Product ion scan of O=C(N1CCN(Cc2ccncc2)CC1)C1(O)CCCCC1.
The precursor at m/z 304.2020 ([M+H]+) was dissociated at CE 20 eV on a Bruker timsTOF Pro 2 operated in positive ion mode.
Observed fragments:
{"MZ": [304.2027, 178.1345, 286.1920, 99.0807, 204.1135, 109.0652, 81.0706, 258.1968, 225.1600, 176.1182], "ab": [100, 98, 35, 16, 14, 13, 5, 4, 3, 2]}
CCS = 179.3
